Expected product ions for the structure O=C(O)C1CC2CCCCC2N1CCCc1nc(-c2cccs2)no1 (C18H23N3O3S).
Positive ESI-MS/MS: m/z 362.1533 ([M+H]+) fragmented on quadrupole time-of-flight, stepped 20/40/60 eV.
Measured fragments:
79.0547	3	C6H7+
86.0605	10	C4H8NO+
98.0605	5	C5H8NO+
112.0763	8	C6H10NO+
114.0555	8	C5H8NO2+
123.0016	13	C5H3N2S+
150.9967	18	C6H3N2OS+
165.0491	7	C8H9N2S+
192.1395	7	C12H18NO+
193.0438	21	C9H9N2OS+
316.1490	8	C17H22N3OS+
362.1542	100	C18H24N3O3S+
